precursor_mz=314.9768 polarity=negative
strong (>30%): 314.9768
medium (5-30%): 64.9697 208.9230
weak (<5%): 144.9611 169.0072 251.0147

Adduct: [M-H]-. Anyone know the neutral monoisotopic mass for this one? 315.9840. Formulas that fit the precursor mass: C12H10Cl2N2O2S (+0.2 ppm), C7H13Cl2F2O5P (-1.6 ppm), C8H8ClF3N4S2 (+3.1 ppm), C15H3ClF2N2O2 (-3.3 ppm), C9H8Cl2F2N2O4 (+3.7 ppm); 44 CHNOPSFCl formulas within 5 ppm. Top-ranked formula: C12H10Cl2N2O2S. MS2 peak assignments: 208.9230 C6H3Cl2O2S-, 144.9611 C6H3Cl2-, 64.9697 HO2S-. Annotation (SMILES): O=S(=O)(NCc1ccncc1)c1cc(Cl)ccc1Cl. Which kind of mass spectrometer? Orbitrap ID-X. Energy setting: NCE 20%.
